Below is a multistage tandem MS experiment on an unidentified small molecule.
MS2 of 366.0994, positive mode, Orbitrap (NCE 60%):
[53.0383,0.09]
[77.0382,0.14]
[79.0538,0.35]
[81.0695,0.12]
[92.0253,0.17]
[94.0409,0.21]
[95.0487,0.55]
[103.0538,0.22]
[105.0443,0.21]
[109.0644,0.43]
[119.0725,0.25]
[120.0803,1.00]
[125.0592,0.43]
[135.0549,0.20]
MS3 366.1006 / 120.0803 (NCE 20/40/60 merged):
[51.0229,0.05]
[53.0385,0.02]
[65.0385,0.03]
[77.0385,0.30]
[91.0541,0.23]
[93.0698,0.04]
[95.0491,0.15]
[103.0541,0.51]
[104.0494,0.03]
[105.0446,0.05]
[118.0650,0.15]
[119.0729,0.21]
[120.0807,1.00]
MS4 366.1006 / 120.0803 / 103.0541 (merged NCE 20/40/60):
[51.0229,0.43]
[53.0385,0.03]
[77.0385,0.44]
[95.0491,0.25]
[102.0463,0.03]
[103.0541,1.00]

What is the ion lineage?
C17H20NO6S+, minus C9H10O6S gives C8H10N+, minus H3N gives C8H7+
{"adduct": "[M+H]+", "formula": "C17H19NO6S", "smiles": "COc1ccc(OC)c(S(=O)(=O)NC(Cc2ccccc2)C(=O)O)c1"}
